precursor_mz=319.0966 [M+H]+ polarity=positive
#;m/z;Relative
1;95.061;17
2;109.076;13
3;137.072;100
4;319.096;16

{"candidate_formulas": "C20H14O4 (+0.4 ppm), C15H15ClN4O2 (+3.0 ppm), C14H19ClO6 (+7.3 ppm); 74 CHNOPSFCl formulas within 10 ppm", "formula": "C15H15ClN4O2", "fragments": "109.076 C6H9N2+, 95.061 C5H7N2+", "groups": "methoxy, benzene ring, pyrazole, aryl chloride", "smiles": "COc1c(Cl)cccc1-c1noc(CCc2ccn(C)n2)n1", "instrument": "Bruker timsTOF Pro 2", "collision_energy": "20 eV"}
